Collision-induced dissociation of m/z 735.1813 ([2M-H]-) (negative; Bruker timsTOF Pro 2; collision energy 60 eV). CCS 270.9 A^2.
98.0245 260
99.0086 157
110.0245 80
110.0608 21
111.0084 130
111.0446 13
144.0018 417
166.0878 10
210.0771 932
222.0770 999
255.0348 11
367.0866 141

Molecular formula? C17H18ClFN2O4. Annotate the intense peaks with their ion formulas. 222.0770 C11H12NO4-; 210.0771 C10H12NO4-; 98.0245 C4H4NO2-. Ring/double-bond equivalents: 9. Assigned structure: O=C(O)CC1CC(NC(=O)C2CC(=O)N(c3ccc(Cl)c(F)c3)C2)C1. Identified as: 2-{3-[1-(4-chloro-3-fluorophenyl)-5-oxopyrrolidine-3-amido]cyclobutyl}acetic acid.
